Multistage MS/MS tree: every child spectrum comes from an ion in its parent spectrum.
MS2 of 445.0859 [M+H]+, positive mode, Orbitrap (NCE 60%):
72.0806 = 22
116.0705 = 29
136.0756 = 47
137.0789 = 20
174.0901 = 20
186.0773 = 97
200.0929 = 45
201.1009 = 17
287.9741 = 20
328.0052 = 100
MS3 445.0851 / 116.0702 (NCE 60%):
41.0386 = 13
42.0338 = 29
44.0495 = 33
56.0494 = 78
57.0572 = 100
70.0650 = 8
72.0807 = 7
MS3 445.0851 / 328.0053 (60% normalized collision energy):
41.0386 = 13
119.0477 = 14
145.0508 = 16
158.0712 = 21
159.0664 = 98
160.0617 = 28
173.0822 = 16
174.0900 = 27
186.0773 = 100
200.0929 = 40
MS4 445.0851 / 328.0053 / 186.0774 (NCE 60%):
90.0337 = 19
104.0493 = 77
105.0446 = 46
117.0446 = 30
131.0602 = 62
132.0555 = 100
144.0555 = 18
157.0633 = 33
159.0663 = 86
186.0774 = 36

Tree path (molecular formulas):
C15H22IN6O2+, minus C10H12IN5 gives C5H10NO2+
C15H22IN6O2+, minus C5H11NO2 gives C10H11IN5+
formula: C15H21IN6O2
smiles: COC(=O)NC(C)CNc1nccc(-c2cn(C(C)C)nc2I)n1
